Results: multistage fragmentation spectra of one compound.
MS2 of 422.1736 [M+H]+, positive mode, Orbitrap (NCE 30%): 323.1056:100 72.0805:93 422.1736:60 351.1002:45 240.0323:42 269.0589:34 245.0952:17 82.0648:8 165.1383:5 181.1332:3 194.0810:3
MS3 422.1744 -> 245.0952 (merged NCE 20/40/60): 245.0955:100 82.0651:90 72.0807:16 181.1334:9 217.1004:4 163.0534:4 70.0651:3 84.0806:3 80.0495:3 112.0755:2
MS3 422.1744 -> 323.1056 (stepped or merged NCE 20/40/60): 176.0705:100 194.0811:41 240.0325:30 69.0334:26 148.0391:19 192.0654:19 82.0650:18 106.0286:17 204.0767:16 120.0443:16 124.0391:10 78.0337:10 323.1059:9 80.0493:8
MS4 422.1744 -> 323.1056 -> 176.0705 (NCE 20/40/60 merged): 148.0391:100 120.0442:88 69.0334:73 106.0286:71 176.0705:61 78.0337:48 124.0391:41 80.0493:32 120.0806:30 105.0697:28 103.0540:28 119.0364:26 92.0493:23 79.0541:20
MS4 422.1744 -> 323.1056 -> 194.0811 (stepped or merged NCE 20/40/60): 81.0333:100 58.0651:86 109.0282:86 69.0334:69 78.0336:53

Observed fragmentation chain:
C20H28N3O5S+ -(C10H11NO2)-> C10H17N2O3S+
C20H28N3O5S+ -(C5H9NO)-> C15H19N2O4S+ -(C5H9NO2S)-> C10H10NO2+
Formula	C20H27N3O5S
Smiles	CCC1Oc2ccc(S(=O)(=O)N3CCC(C(=O)N4CCCC4)CC3)cc2NC1=O
Name	2-ETHYL-6-{[4-(PYRROLIDINE-1-CARBONYL)PIPERIDIN-1-YL]SULFONYL}-3,4-DIHYDRO-2H-1,4-BENZOXAZIN-3-ONE
